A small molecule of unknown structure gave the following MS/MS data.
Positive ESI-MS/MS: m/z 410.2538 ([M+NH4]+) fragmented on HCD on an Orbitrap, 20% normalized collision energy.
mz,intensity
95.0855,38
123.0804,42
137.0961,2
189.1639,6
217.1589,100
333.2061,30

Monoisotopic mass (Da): 392.2199. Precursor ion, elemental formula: C22H36NO6+. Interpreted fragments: 217.1589 C15H21O+, 123.0804 C8H11O+, 95.0855 C7H11+. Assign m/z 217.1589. C15H21O+. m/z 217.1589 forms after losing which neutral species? C7H15NO5. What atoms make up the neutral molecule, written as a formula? C22H32O6. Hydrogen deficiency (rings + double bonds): 7. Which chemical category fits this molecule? Lipids and lipid-like molecules > Prenol lipids > Sesquiterpenoids. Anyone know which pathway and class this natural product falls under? Terpenoids; Sesquiterpenoids. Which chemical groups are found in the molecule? ester, ketone, epoxide. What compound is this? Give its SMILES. CC(=O)OC1(C)C(OC(=O)C2(C)OC2C)CCC2(C)CC(=O)C(=C(C)C)CC21.
